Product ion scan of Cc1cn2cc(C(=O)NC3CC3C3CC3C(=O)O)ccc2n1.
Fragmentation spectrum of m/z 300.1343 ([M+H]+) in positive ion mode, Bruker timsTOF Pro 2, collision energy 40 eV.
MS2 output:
MZ: [131.061, 132.069, 158.071, 159.056, 161.071, 176.083, 187.074, 188.082, 200.082, 202.062, 228.078, 300.136]
abundance: [32, 100, 6, 10, 7, 27, 4, 4, 10, 10, 3, 4]
